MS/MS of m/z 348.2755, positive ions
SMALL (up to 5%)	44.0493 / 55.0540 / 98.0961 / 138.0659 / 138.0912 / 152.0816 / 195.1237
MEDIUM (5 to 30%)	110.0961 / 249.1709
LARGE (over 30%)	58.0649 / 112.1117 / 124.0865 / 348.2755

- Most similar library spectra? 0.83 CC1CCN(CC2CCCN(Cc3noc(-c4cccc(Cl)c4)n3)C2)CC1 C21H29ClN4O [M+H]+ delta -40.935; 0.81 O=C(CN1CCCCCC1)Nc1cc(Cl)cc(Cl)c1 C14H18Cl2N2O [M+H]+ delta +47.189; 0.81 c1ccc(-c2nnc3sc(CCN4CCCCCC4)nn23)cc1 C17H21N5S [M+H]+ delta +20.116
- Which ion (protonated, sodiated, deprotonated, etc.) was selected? [M+H]+
- Neutral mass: 347.2685
- Molecular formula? C19H33N5O
- Which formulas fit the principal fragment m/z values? 249.1709 C13H21N4O+, 124.0865 C6H10N3+, 112.1117 C7H14N+, 110.0961 C7H12N+, 58.0649 C3H8N+
- In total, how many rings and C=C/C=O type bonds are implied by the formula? 6
- Which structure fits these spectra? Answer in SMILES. Cc1cc(NC(=O)CN2CCCC(CN3CCCCCC3)C2)n(C)n1
- What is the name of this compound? 2-{3-[(azepan-1-yl)methyl]piperidin-1-yl}-N-(1,3-dimethyl-1H-pyrazol-5-yl)acetamide
- MS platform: Orbitrap ID-X
- Which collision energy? NCE 20/45/60 merged
